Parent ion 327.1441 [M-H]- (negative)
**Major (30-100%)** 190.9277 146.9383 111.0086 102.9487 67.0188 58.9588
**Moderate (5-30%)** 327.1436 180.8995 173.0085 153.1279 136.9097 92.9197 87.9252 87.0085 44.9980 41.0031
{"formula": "C16H24O7", "fragments": "111.0086 C5H3O3-; 67.0188 C4H3O-; 44.9980 CHO2-", "smiles": "CC1(C)C2CCC1(C)C(OC(=O)CC(O)(CC(=O)O)C(=O)O)C2", "name": "2-hydroxy-2-[2-oxo-2-[(4,7,7-trimethyl-3-bicyclo[2.2.1]heptanyl)oxy]ethyl]butanedioic acid", "instrument": "Orbitrap ID-X, MSn scans merged into one pseudo-MS2", "collision_energy": "NCE 20/30/40/60 merged"}
